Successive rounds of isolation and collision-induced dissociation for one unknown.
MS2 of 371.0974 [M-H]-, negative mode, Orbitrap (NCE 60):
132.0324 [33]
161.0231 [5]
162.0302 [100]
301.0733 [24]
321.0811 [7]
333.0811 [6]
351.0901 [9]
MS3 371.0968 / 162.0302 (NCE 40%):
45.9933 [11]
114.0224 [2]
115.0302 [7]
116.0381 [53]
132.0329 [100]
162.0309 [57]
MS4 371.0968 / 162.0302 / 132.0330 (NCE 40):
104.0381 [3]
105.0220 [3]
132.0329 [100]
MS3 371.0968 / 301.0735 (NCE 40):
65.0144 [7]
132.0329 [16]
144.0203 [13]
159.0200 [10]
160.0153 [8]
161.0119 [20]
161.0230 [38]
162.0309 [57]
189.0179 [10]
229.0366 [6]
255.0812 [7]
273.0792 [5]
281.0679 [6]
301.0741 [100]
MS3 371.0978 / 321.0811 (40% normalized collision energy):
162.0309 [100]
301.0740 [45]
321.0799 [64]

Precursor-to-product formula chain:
C15H14F3N4O4-, minus C8H10F3NO2 gives C7H4N3O2-, minus NO gives C7H4N2O-
C15H14F3N4O4-, minus CH4F2O gives C14H10FN4O3-
{"formula": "C15H15F3N4O4", "smiles": "O=C(c1n[nH]c2ccc([N+](=O)[O-])cc12)N1CCC(C(F)(F)F)C(CO)C1"}
